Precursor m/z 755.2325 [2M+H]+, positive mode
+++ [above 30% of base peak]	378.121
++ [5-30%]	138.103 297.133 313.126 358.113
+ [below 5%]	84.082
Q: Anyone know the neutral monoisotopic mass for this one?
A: 377.1133
Q: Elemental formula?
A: C14H18F3N5O2S
Q: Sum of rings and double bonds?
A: 7
Q: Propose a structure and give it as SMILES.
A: CC(C)c1nnc(CNc2ccc(S(N)(=O)=O)cc2C(F)(F)F)n1C
Q: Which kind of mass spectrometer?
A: Bruker timsTOF Pro 2
Q: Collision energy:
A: 20/40/60 eV combined
Q: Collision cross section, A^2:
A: 241.6
